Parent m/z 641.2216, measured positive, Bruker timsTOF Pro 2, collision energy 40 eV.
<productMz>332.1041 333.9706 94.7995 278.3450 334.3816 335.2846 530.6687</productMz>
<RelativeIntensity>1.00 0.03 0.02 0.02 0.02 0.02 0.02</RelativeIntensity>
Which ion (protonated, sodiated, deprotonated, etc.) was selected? [2M+Na]+. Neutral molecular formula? C14H19N3O3S.
